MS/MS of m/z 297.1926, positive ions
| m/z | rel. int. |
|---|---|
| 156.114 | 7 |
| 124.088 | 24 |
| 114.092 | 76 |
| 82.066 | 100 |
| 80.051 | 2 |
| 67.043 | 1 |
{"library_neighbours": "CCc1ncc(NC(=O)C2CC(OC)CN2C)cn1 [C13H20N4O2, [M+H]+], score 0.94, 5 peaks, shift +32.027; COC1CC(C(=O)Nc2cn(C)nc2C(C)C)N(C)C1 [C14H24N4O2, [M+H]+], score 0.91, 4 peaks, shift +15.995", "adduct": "[M+H]+", "candidate_formulas": "C14H24N4O3 (+1.6 ppm), C14H24F4N2 (-7.6 ppm), C12H23F3N4O (+9.9 ppm); 13 CHNOPSFCl formulas within 10 ppm", "formula": "C14H24N4O3", "smiles": "COCCc1cc(NC(=O)C2CC(OC)CN2C)n(C)n1", "instrument": "Bruker timsTOF Pro 2", "collision_energy": "40 eV", "ccs": "172.0"}
